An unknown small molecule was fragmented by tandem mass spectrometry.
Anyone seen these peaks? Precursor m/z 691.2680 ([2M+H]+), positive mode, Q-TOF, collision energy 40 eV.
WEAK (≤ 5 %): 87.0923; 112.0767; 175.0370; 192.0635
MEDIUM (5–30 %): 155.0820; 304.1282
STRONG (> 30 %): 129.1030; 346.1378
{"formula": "C15H18F3N3O3", "smiles": "CC(=O)N1CCC(NC(=O)NCc2cccc(OC(F)(F)F)c2)C1"}
